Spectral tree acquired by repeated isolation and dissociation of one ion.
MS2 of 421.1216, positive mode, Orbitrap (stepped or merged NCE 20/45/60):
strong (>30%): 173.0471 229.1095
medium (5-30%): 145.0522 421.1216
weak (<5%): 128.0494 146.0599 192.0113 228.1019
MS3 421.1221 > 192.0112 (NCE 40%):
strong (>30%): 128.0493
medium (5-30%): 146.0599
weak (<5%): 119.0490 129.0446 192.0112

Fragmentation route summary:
C23H21N2O4S+ -(C14H15NO2)-> C9H6NO2S+
Name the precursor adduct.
[M+H]+
Identify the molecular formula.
C23H20N2O4S
Which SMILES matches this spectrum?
CC1(C)CC(=O)c2c(oc3ccc(NS(=O)(=O)c4cccc5cccnc45)cc23)C1
